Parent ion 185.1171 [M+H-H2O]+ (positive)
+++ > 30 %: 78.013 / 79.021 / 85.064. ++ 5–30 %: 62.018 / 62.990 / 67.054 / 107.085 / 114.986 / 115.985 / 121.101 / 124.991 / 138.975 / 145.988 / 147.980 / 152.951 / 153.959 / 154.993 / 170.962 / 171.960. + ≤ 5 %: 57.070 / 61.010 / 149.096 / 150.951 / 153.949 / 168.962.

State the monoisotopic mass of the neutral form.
202.1205
Formulas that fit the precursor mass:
C10H18O4 (-0.6 ppm)
Assigned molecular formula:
C10H18O4
Which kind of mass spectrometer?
Orbitrap ID-X
Energy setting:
NCE 20
